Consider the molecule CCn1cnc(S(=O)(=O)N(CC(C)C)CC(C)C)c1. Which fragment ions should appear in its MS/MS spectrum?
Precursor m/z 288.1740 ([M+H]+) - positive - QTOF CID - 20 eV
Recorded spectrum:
232.1120 | 100
288.1743 | 39
176.0494 | 20
159.0229 | 14
234.1084 | 6
128.1439 | 4
86.0965 | 3
